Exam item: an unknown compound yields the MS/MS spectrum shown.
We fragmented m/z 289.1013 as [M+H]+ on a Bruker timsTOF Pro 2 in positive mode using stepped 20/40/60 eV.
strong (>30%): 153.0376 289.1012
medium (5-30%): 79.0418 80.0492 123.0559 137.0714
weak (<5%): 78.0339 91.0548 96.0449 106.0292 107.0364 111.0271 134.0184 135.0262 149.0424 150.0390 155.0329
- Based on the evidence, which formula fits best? C15H16N2O2S
- Common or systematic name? N-({4-methyl-4H,6H,7H-thieno[3,2-c]pyran-4-yl}methyl)pyridine-4-carboxamide
- Structure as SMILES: CC1(CNC(=O)c2ccncc2)OCCc2sccc21
